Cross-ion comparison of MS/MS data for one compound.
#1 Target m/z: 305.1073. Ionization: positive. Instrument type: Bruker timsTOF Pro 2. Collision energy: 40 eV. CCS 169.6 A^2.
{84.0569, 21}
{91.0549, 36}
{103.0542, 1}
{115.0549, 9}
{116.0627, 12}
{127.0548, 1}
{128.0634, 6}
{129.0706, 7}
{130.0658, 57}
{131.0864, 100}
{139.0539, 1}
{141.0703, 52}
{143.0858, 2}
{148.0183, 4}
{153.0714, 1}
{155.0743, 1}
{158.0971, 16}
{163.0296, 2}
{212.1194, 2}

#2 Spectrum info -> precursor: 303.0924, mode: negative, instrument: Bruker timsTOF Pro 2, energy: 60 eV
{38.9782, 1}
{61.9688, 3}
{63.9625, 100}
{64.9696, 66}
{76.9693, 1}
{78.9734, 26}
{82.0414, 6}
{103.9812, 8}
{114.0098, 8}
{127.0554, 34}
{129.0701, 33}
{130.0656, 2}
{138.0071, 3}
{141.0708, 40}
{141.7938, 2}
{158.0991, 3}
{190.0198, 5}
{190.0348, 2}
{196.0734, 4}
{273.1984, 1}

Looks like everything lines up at 304.1000 from 305.1073 as [M+H]+; 304.0997 from 303.0924 as [M-H]- neutral.
Q: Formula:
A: C14H16N4O2S
Q: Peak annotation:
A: from the [M+H]+ precursor, 141.0703 C11H9+, 131.0864 C10H11+, 130.0658 C9H8N+, 91.0549 C7H7+, 84.0569 C3H6N3+
Q: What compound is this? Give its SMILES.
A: Cn1nncc1S(=O)(=O)NC1C2CCc3ccccc3C21
